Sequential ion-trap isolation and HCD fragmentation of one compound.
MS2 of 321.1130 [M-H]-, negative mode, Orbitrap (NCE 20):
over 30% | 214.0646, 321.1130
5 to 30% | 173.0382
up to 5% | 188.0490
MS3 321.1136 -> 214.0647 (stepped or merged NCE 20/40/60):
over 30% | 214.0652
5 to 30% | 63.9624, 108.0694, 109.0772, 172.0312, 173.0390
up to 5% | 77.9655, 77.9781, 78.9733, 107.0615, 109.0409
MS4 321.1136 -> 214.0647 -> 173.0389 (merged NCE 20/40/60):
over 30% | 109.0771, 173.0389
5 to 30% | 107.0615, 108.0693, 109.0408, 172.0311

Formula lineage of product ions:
C13H17N6O2S- -(C5H5N3)-> C8H12N3O2S- -(C2H3N)-> C6H9N2O2S-
FORMULA: C13H18N6O2S
SMILES: Cc1nn(C)c(C)c1S(=O)(=O)NC1CN(c2cnccn2)C1
